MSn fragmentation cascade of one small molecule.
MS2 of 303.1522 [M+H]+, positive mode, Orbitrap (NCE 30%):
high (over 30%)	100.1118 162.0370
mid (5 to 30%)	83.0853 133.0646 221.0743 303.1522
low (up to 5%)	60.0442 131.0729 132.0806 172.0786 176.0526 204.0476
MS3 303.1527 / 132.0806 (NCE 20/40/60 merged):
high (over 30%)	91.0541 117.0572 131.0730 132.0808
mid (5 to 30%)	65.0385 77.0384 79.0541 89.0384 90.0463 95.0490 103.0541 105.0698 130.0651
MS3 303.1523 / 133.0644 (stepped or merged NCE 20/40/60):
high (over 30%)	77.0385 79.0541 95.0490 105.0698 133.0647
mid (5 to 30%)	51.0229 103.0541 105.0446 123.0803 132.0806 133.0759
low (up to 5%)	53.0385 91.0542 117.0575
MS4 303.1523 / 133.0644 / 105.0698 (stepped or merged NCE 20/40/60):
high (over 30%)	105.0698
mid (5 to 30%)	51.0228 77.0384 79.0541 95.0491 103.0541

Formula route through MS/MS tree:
C17H23N2OS+, minus C8H13NOS gives C9H10N+
Give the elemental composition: C17H22N2OS. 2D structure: Cn1cc(SCC(=O)NC2CCCCC2)c2ccccc21.
